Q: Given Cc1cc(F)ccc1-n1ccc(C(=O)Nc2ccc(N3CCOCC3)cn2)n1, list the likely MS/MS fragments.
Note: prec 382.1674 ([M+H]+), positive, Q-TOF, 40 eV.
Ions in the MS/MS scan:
short (<5%) | 160.0441, 382.1682, 135.0922, 136.0775, 92.0499, 119.0611
medium (5-30%) | 163.0873, 364.1578, 229.1093
tall (>30%) | 203.0626
Ion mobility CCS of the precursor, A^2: 199.9
